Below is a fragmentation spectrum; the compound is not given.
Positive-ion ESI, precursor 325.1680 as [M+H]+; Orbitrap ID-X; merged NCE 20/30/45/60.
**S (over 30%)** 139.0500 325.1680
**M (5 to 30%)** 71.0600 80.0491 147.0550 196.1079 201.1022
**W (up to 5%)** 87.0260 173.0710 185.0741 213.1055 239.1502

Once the [M+H]+ adduct is accounted for, M = 325.1680 - 1.0073 = 324.1607 Da.
Within 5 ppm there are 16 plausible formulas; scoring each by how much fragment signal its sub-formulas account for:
C17H25ClN2O2 +0.8 ppm, 84%
C16H25N2O3P +1.4 ppm, 89%
C15H21FN4O3 +2.9 ppm, 96%
C15H24N4O2S -3.9 ppm, 100%
Alternative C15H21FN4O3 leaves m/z 87.0260 unexplained; C15H24N4O2S annotates it as C4H7S+.
The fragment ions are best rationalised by C15H24N4O2S (delta -3.9 ppm, RDBE 6).
Peak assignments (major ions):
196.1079 C9H14N3O2+, loss of C6H11NS
147.0550 C8H7N2O+, loss of C7H18N2OS
139.0500 C6H7N2O2+, loss of C9H18N2S
80.0491 C5H6N+, loss of C10H19N3O2S
71.0600 C3H7N2+, loss of C12H18N2O2S
Output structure C1CN(C(=O)c2cn(C)nc2OC)CCCN1C1CCSC1, formula C15H24N4O2S.
